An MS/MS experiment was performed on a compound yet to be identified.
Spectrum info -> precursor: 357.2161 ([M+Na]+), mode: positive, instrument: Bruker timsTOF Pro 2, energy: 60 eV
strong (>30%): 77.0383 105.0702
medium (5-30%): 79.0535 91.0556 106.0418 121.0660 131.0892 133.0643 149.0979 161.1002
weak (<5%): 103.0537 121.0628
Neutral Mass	334.2256
Precursor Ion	C19H30N2NaO3+
Fragments	133.0643 C9H9O+, 121.0660 C8H9O+, 105.0702 C8H9+, 91.0556 C7H7+, 77.0383 C6H5+
Diagnostic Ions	91.0556 = benzyl/tropylium; 77.0383 = phenyl
Formula	C19H30N2O3
Rdbe	6
Groups	alcohol; urea; benzene ring
Smiles	CCOc1cc(C)ccc1CNC(=O)N(C)C1CCC(CO)CC1
